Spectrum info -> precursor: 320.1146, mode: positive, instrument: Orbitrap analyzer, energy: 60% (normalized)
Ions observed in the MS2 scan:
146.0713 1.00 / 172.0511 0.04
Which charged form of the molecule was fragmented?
[M+H]+
What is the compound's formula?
C17H13N5O2
Note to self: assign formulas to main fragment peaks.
172.0511 C9H6N3O+, 146.0713 C8H8N3+
Molecule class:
Organoheterocyclic compounds > Diazanaphthalenes > Naphthyridines
Identify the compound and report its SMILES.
Cc1nc2ccc(NC(=O)Nc3ccnc4cccnc34)cc2o1
